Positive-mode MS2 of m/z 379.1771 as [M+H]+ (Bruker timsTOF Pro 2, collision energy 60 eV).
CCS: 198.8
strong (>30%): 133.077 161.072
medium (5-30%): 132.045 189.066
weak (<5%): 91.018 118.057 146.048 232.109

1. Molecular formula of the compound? C21H22N4O3
2. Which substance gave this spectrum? 2-(dimethylamino)-N-(5-methyl-2-oxo-1-phenylpyrrolidin-3-yl)-1,3-benzoxazole-5-carboxamide
3. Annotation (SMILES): CC1CC(NC(=O)c2ccc3oc(N(C)C)nc3c2)C(=O)N1c1ccccc1
